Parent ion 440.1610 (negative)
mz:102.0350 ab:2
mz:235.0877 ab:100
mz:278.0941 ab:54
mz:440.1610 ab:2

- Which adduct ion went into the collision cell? [M-H]-
- Which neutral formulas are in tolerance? C26H23N3O4 (-1.3 ppm), C19H28N3O7P (+4.1 ppm), C15H26ClF2N7O4 (-4.6 ppm), C23H33Cl2NOS (+5.2 ppm), C15H29ClFN7O3S (-9.6 ppm); 184 CHNOPSFCl formulas within 10 ppm
- Molecular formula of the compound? C26H23N3O4
- What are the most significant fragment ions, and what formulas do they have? 278.0941 C16H12N3O2-; 235.0877 C15H11N2O-
- Tentative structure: Cc1ccc(C(CNC(=O)c2nn(Cc3ccccc3)c(=O)c3ccccc23)C(=O)O)cc1
- Which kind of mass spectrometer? Bruker timsTOF Pro 2
- Energy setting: 20 eV
- Collision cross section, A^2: 208.4
